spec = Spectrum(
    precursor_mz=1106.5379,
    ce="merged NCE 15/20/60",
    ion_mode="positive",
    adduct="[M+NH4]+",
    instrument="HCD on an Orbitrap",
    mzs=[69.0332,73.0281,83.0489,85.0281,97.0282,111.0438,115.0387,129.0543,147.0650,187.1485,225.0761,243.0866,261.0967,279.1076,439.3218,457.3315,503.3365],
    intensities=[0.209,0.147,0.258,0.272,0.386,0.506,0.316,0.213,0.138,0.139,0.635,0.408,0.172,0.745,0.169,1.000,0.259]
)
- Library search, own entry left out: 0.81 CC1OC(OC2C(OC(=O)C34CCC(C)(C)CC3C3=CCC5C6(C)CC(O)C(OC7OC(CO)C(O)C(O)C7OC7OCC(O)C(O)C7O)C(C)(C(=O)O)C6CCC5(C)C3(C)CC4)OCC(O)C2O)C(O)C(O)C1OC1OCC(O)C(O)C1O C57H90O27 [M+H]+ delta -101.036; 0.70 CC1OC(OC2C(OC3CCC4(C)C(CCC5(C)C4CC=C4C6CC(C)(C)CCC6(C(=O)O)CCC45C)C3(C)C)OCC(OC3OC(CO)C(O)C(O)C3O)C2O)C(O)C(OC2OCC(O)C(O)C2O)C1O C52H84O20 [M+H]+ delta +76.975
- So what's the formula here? C52H80O24
- What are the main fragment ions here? 279.1076 C11H19O8+, 243.0866 C11H15O6+, 97.0282 C5H5O2+
- Class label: Lipids and lipid-like molecules > Prenol lipids > Terpene glycosides
- SMILES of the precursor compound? CC1OC(OC2C(OC(=O)C34CCC(C)(C)CC3C3=CCC5C6(C)CC(O)C(OC7OC(C(=O)O)C(O)C(O)C7O)C(C)(C(=O)O)C6CCC5(C)C3(C)CC4)OCC(O)C2O)C(O)C(O)C1OC1OCC(O)C(O)C1O
- What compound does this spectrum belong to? 3-GluA-28-Xyl(1-4)Rha(1-2)Ara Medicagenic acid (NMR)
- Dominant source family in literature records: Fabaceae
